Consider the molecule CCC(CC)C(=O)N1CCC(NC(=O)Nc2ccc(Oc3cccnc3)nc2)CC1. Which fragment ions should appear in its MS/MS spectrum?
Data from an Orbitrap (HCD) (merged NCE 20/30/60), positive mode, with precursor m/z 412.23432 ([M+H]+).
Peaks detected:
# +++ 30-100%
214.06137 [C11H8N3O2+]; 188.08188 [C10H10N3O+]; 101.10698 [C5H13N2+]; 84.08049 [C5H10N+]; 71.08520 [C5H11+]
# ++ 5-30%
412.23437 [C22H30N5O3+]; 314.16161 [C16H20N5O2+]; 168.11297
